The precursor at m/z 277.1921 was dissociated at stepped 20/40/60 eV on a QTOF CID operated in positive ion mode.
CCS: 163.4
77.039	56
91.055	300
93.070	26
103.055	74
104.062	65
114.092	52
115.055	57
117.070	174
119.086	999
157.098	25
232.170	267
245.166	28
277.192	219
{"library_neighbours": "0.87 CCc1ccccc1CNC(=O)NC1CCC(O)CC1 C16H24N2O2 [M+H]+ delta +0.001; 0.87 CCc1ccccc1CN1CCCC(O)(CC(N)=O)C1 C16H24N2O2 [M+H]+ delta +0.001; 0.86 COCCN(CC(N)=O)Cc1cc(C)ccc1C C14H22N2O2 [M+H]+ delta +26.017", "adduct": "[M+H]+", "neutral_mass": "276.1838", "candidate_formulas": "C13H25FN2O3 (-0.4 ppm), C9H24N8S (+1.3 ppm), C14H29O3P (-2.2 ppm), C15H29ClO2 (-2.8 ppm), C16H24N2O2 (+3.8 ppm); 9 CHNOPSFCl formulas within 10 ppm", "formula": "C16H24N2O2", "precursor_ion": "C16H25N2O2+", "fragments": "232.170 C15H22NO+; 119.086 C9H11+; 117.070 C9H9+; 103.055 C8H7+; 91.055 C7H7+", "rdbe": "6", "groups": "amide; methoxy; tertiary amine; benzene ring; pyrrolidine", "smiles": "CCc1ccccc1CN1CCCC1(COC)C(N)=O"}
